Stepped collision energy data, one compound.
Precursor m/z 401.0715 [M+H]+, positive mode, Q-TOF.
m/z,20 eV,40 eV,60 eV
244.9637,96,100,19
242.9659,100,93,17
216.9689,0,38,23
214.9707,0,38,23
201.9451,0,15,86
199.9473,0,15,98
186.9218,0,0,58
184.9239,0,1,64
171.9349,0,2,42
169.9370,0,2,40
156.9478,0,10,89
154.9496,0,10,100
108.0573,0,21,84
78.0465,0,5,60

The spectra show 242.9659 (C9H8BrO3+) as the strongest signal at low energy, with 154.9496 (C6H4Br+) taking its place at high energy.
FRAGMENTS: 242.9659 C9H8BrO3+, 214.9707 C8H8BrO2+, 199.9473 C7H5BrO2+, 169.9370 C6H3BrO+, 154.9496 C6H4Br+, 108.0573 C7H8O+
FORMULA: C16H21BrN2O5
SMILES: CCOC(=O)N1CCN(C(=O)c2cc(OC)c(Br)c(OC)c2)CC1
